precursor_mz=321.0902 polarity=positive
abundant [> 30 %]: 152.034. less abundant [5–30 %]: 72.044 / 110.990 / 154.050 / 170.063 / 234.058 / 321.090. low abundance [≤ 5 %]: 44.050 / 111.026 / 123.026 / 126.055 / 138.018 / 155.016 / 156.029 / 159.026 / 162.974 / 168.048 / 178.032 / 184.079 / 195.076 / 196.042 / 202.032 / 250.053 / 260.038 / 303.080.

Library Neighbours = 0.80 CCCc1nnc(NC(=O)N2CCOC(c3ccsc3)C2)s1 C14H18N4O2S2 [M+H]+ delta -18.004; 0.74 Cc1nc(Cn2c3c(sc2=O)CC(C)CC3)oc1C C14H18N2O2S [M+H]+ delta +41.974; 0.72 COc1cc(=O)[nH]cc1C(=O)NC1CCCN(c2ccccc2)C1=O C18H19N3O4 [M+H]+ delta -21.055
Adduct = [M+H]+
Neutral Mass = 320.0831
Formula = C15H16N2O4S
Fragments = 170.063 C8H12NOS+; 152.034 C7H6NO3+; 110.990 C5H3OS+
Groups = amide, methoxy, pyridine, morpholine, thiophene
Smiles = COc1cc(=O)[nH]cc1C(=O)N1CCOC(c2ccsc2)C1
Instrument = Orbitrap ID-X
Collision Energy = NCE 30
